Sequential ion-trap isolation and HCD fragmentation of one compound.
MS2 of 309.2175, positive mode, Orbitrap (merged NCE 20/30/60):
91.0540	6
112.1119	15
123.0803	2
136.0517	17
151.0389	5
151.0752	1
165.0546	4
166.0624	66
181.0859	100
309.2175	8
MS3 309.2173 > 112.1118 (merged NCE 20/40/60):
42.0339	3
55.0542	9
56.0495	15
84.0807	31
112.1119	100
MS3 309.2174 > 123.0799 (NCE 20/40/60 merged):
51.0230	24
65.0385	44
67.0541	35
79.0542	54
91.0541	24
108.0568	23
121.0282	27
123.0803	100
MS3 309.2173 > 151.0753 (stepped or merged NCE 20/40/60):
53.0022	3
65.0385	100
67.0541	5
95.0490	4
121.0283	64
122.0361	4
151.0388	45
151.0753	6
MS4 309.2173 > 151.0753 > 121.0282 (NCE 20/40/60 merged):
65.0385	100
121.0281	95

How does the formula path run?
C17H29N2O3+ -(C10H15NO3)-> C7H14N+
C17H29N2O3+ -(C9H18N2O2)-> C8H11O+
C17H29N2O3+ -(C8H18N2O)-> C9H11O2+ -(C2H6)-> C7H5O2+
Identify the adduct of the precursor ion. [M+H]+. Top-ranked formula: C17H28N2O3. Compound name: 1-(1-ethylpyrrolidin-2-yl)-N-(2,3,4-trimethoxybenzyl)methanamine. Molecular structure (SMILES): CCN1CCCC1CNCc1ccc(OC)c(OC)c1OC.
